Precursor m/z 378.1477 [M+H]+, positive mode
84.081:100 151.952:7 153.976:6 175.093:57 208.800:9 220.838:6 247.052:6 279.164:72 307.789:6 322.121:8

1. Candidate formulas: C13H24ClN7O2S (+0.9 ppm), C18H23N3O4S (-1.3 ppm), C18H26ClF2NOS (+3.3 ppm), C21H25ClFNS (+6.4 ppm), C11H17F2N9O4 (+8.7 ppm); 101 CHNOPSFCl formulas within 10 ppm
2. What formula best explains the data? C18H23N3O4S
3. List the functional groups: amide; sulfonamide; benzene ring; piperidine
4. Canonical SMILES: CCS(=O)(=O)N1CCC(C(=O)NCc2cc(-c3ccccc3)no2)CC1
5. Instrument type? Bruker timsTOF Pro 2
6. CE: 20/40/60 eV combined
7. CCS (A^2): 190.3
